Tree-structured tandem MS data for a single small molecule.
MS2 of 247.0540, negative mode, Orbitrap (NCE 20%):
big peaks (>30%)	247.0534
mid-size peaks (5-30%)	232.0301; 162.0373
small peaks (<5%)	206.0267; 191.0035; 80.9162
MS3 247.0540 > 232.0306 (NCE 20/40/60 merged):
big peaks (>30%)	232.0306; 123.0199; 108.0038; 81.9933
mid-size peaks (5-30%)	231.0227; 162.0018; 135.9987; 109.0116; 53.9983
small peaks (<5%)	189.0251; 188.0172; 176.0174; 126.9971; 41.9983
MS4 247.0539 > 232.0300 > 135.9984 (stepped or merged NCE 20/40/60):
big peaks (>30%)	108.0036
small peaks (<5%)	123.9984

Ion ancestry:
C12H11N2O2S- -(CH3)-> C11H8N2O2S- -(C4H4N2O)-> C7H4OS-
Question: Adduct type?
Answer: [M-H]-
Question: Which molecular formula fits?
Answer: C12H12N2O2S
Question: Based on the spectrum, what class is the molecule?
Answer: Organic oxygen compounds > Organooxygen compounds > Carbonyl compounds
Question: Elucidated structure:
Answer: CSc1ccc(C(=O)c2[nH]c(=O)[nH]c2C)cc1
Question: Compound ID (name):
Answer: Enoximone
